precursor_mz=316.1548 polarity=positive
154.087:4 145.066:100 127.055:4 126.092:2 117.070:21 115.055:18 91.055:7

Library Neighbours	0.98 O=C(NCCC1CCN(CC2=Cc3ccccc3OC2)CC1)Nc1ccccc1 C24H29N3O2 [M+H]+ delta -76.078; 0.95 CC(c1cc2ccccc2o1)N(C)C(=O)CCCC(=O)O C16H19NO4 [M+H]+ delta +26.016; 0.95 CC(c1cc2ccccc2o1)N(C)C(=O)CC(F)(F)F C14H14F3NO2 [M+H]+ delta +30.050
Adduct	[M+H]+
Neutral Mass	315.1471
Candidate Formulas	C18H21NO4 (+1.5 ppm), C10H25N3O6S (+3.5 ppm), C19H22FNS (+5.8 ppm), C8H23Cl2N9 (+6.9 ppm); 35 CHNOPSFCl formulas within 10 ppm
Formula	C18H21NO4
Fragments	154.087 C8H12NO2+, 145.066 C10H9O+, 117.070 C9H9+, 115.055 C9H7+, 91.055 C7H7+
Rdbe	9
Smiles	c12ccccc1cc(C(C)NC(=O)CC1(C(=O)O)CCCC1)o2
Instrument	Bruker timsTOF Pro 2
Collision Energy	stepped 20/40/60 eV
Ccs	175.9
